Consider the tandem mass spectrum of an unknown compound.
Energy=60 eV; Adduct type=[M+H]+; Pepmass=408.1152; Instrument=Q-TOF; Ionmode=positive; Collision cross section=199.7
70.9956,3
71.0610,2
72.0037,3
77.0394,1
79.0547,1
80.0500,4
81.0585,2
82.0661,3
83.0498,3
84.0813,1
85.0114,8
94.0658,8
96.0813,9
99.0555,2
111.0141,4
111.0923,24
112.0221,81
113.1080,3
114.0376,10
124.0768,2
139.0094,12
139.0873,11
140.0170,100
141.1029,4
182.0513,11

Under [M+H]+, neutral M equals 408.1152 - 1.0073 = 407.1079 Da.
10 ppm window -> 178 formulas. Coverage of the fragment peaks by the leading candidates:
C15H23FN3O5PS -0.2 ppm, 98%
C11H22N9O2PS2 +0.9 ppm, 98%
C19H22ClN3O3S +2.2 ppm, 97%
On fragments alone C19H22ClN3O3S and C11H22N9O2PS2 are a draw. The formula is C19H22ClN3O3S (+2.2 ppm, RDBE 10).
The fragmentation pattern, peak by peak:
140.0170 C6H6NOS+, loss of C13H17ClN2O2
139.0873 C7H11N2O+, loss of C12H12ClNO2S
114.0376 C5H8NS+, loss of C14H15ClN2O3
112.0221 C5H6NS+, loss of C14H17ClN2O3
111.0923 C6H11N2+, loss of C13H12ClNO3S
Rough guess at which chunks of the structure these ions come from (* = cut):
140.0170 *Cc1nc(C)c(C(*)=O)s1
139.0873 *N1CCNC(=O)C1C(C)C
114.0376 *Cc1nc(C)c(*)s1
112.0221 *Cc1nc(C)c(*)s1
Everything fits Cc1nc(COc2ccc(Cl)cc2)sc1C(=O)N1CCNC(=O)C1C(C)C, a C19H22ClN3O3S molecule.
